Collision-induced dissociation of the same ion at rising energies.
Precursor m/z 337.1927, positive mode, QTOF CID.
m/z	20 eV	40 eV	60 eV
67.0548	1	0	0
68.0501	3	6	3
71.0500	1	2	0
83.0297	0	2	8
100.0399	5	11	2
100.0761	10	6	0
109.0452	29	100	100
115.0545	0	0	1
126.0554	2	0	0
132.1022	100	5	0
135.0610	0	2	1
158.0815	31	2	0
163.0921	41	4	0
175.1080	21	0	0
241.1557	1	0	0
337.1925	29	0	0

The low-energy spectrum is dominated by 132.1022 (C6H14NO2+), the high-energy spectrum by 109.0452 (C7H6F+).
Adduct: [M+H]+. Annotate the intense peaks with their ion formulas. 175.1080 C7H15N2O3+; 163.0921 C11H12F+; 158.0815 C7H12NO3+; 132.1022 C6H14NO2+; 109.0452 C7H6F+; 100.0399 C4H6NO2+. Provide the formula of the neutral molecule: C18H25FN2O3. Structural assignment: COC1CN(C(=O)NC(c2ccc(F)cc2)C2CCC2)CC1OC.
